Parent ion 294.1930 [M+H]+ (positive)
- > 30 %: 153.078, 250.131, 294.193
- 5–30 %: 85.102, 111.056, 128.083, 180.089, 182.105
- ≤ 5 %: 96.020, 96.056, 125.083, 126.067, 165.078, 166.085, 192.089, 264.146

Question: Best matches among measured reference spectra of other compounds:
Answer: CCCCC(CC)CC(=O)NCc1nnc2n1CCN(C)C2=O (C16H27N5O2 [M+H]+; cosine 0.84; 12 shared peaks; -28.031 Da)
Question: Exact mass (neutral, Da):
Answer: 293.1852
Question: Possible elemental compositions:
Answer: C14H23N5O2 (+1.9 ppm), C12H28N3O3P (-3.8 ppm), C9H24ClN9 (+4.8 ppm); 8 CHNOPSFCl formulas within 10 ppm
Question: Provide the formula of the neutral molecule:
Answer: C14H23N5O2
Question: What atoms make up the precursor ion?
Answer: C14H24N5O2+
Question: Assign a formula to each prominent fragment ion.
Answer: 250.131 C11H16N5O2+, 182.105 C7H12N5O+, 180.089 C7H10N5O+, 153.078 C6H9N4O+, 85.102 C6H13+
Question: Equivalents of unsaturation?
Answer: 6
Question: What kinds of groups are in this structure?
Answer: amide, lactam
Question: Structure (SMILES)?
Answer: CCC(C)(CC)C(=O)NCc1nnc2n1CCN(C)C2=O
Question: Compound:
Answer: 2-ethyl-2-methyl-N-({7-methyl-8-oxo-5H,6H,7H,8H-[1,2,4]triazolo[4,3-a]pyrazin-3-yl}methyl)butanamide
Question: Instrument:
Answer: Bruker timsTOF Pro 2
Question: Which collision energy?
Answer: 40 eV
Question: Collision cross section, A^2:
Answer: 171.4
